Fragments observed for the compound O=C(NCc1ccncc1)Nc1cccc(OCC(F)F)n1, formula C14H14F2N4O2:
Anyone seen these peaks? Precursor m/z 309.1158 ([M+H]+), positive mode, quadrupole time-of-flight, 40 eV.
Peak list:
135.0562 100
175.0686 20 C7H9F2N2O+
93.0578 15
110.0482 13
93.0454 8
109.0762 6 C6H9N2+
80.0497 4 C5H6N+
92.0499 3 C6H6N+
107.0613 3
201.0476 2 C8H7F2N2O2+
CCS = 171.3
